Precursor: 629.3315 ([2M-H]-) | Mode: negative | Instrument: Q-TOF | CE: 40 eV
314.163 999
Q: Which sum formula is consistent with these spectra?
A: C16H21N5O2
Q: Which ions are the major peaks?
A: 314.163 C16H20N5O2-
